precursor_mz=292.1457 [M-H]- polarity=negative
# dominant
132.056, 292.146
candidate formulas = C18H19N3O (+0.6 ppm), C16H24NO2P (-5.1 ppm), C12H24ClN3O3 (+8.0 ppm); 16 CHNOPSFCl formulas within 10 ppm
formula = C18H19N3O
rdbe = 11
groups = amide; benzene ring; imidazole
smiles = c1(C)cc(C)ccc1CCC(=O)Nc1nc2ccccc2[nH]1
instrument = Bruker timsTOF Pro 2
collision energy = 20 eV
ccs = 173.8
